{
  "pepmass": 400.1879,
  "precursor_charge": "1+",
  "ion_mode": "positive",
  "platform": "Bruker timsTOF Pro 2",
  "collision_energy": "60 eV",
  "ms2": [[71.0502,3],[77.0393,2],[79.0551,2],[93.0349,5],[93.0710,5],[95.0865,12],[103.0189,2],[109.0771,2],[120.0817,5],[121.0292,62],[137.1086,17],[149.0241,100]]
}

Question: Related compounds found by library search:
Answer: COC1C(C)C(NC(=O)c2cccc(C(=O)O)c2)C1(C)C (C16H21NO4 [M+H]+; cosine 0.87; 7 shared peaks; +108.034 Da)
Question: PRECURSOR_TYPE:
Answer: [M+H]+
Question: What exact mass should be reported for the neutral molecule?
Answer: 399.1794
Question: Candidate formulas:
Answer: C21H25N3O5 (+3.0 ppm), C16H23F2N7O3 (-6.1 ppm), C15H30ClN3O7 (+8.5 ppm); 90 CHNOPSFCl formulas within 10 ppm
Question: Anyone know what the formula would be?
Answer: C21H25N3O5
Question: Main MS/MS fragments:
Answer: 149.0241 C8H5O3+; 137.1086 C8H13N2+; 121.0292 C7H5O2+
Question: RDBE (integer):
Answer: 11
Question: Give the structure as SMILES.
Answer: O=C(O)c1cccc(C(=O)NC2(c3noc(C4CCCO4)n3)CCCCCC2)c1
